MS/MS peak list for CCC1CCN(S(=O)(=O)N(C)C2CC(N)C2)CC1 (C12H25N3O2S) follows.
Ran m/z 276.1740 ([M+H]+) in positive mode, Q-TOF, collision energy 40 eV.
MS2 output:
- Dominant [> 30 %]: 70.0654,112.1127
- Intermediate [5–30 %]: 82.0659,83.0858,84.0816,114.1286,163.0536
- Minor [≤ 5 %]: 67.0412,98.0982,152.1432
